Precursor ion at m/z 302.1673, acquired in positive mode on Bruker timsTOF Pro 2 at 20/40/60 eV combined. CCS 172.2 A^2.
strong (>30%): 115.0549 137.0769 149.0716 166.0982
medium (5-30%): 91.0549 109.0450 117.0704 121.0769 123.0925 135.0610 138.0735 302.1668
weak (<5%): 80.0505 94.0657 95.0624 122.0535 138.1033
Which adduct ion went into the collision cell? [M+H]+. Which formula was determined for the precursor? C17H21FN3O+. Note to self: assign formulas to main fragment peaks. 166.0982 C8H12N3O+, 149.0716 C8H9N2O+, 138.0735 C8H9FN+, 137.0769 C9H10F+, 135.0610 C9H8F+, 122.0535 C8H7F+, 117.0704 C9H9+, 109.0450 C7H6F+. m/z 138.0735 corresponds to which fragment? C8H9FN+. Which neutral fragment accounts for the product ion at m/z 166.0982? C9H9F. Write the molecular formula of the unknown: C17H20FN3O. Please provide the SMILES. C(C)(NC(=O)c1cn(C)nc1C1CC1)c1ccc(C)c(F)c1.
